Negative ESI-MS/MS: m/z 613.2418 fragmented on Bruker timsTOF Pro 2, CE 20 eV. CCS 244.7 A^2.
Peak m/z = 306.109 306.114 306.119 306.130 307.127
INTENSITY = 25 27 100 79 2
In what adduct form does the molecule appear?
[2M-H]-
Identify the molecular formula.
C16H21NO3S
Sum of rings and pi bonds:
7
